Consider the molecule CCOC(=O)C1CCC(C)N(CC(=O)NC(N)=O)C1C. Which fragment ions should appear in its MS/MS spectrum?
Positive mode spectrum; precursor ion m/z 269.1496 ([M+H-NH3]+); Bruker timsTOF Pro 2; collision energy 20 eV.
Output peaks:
abundant (above 30% of base peak): 198.1494 [C11H20NO2+], 269.1500 [C13H21N2O4+]. less abundant (5-30%): 127.0504 [C5H7N2O2+], 152.1065 [C9H14NO+], 195.1135 [C10H15N2O2+], 223.1081 [C11H15N2O3+]. low abundance (below 5%): 124.1123 [C8H14N+], 180.1034 [C10H14NO2+].
